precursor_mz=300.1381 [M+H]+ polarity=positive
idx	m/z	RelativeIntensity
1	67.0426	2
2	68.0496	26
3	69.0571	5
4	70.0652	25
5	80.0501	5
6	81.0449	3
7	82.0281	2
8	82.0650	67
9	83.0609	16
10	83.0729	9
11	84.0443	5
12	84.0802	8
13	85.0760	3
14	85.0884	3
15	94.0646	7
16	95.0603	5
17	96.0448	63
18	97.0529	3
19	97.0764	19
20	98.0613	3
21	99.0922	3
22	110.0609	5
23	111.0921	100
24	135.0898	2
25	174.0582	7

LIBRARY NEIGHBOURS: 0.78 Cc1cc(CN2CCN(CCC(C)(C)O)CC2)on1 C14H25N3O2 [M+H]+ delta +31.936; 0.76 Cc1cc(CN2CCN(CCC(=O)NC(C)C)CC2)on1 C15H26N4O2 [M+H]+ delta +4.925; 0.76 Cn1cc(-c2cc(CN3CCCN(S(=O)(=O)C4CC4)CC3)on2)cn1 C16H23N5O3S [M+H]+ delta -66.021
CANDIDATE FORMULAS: C13H21N3O3S (+1.5 ppm), C13H24ClF2NS (+7.4 ppm), C10H23Cl2N5O (+9.6 ppm); 31 CHNOPSFCl formulas within 10 ppm
FORMULA: C13H21N3O3S
FRAGMENTS: 111.0921 C6H11N2+; 97.0764 C5H9N2+; 96.0448 C5H6NO+; 83.0729 C5H9N+; 83.0609 C4H7N2+; 82.0650 C5H8N+; 70.0652 C4H8N+; 68.0496 C4H6N+
GROUPS: tertiary amine; sulfonamide
NAME: 1-(cyclopropanesulfonyl)-4-[(3-methyl-1,2-oxazol-5-yl)methyl]-1,4-diazepane
SMILES: Cc1cc(CN2CCCN(S(=O)(=O)C3CC3)CC2)on1
INSTRUMENT: Bruker timsTOF Pro 2
COLLISION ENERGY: 60 eV
CCS: 165.7
